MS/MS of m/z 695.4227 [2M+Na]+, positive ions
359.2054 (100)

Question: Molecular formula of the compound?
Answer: C17H28N4O3
Question: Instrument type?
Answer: Bruker timsTOF Pro 2
Question: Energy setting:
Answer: 20 eV
Question: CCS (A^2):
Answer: 262.2
